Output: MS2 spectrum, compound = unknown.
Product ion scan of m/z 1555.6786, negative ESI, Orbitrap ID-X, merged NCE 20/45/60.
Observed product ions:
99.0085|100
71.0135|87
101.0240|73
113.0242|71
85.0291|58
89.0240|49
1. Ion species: [M-H]-
2. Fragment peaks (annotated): 113.0242 C5H5O3-; 101.0240 C4H5O3-; 99.0085 C4H3O3-; 89.0240 C3H5O3-; 85.0291 C4H5O2-; 71.0135 C3H3O2-
3. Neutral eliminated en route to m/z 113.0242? C66H106O34
4. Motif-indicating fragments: 113.0242 = hexuronic-acid or hexose ring fragment
5. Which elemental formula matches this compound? C71H112O37
6. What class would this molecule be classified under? Lipids and lipid-like molecules > Prenol lipids > Terpene glycosides
7. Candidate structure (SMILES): CC1OC(OC2C(C)OC(OC(=O)C34CCC(C)(C)CC3C3=CCC5C6(C)CCC(OC7OC(C(=O)O)C(O)C(O)C7OC7OC(CO)C(O)C(O)C7O)C(C)(C=O)C6CCC5(C)C3(C)CC4O)C(OC3OC(C)C(OC4OCC(O)C(OC5OC(CO)C(O)C(O)C5O)C4O)C(O)C3O)C2O)C(O)C(O)C1O
